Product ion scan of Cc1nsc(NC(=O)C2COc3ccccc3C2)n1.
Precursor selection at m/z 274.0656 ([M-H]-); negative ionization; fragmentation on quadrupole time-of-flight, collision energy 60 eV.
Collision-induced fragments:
SMALL PEAKS (<5%): 93.035 [C6H5O-]; 95.025; 145.030 [C9H5O2-]
MID-SIZE PEAKS (5-30%): 71.991; 117.035 [C8H5O-]; 131.050 [C9H7O-]; 147.046 [C9H7O2-]
BIG PEAKS (>30%): 119.050 [C8H7O-]; 133.067 [C9H9O-]
